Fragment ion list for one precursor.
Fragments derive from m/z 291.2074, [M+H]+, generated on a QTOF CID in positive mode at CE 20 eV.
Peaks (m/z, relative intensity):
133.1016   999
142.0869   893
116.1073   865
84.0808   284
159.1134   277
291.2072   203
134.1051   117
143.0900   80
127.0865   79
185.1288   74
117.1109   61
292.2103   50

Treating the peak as [M+H]+ leaves a neutral of 291.2074 - 1.0073 = 290.2001 Da.
The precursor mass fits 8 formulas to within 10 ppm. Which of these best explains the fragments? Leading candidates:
C10H26N8S 0.0 ppm, 31%
C14H27FN2O3 -1.5 ppm, 69%
C17H26N2O2 +2.4 ppm, 95%
C10H23FN8O +7.7 ppm, 32%
C14H30N2O2S -9.2 ppm, 69%
Record: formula C17H26N2O2; mass accuracy +2.4 ppm; RDBE 6; chosen by fragment support.
Product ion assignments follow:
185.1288 C9H17N2O2+, loss of C8H10
159.1134 C7H15N2O2+, loss of C10H12
142.0869 C7H12NO2+, loss of C10H15N
133.1016 C10H13+, loss of C7H14N2O2
127.0865 C6H11N2O+, loss of C11H16O
116.1073 C6H14NO+, loss of C11H13NO
84.0808 C5H10N+, loss of C12H17NO2; tetrahydropyridinium (piperidine type)
Cleavage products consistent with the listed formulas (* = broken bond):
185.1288 *C(C)NC(=O)N1CCC(OC)CC1
159.1134 *NC(=O)N1CCC(OC)CC1
142.0869 *C(=O)N1CCC(OC)CC1
133.1016 *C(C)c1cc(C)ccc1C
Note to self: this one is COC1CCN(C(=O)NC(C)c2cc(C)ccc2C)CC1, C17H26N2O2.
Can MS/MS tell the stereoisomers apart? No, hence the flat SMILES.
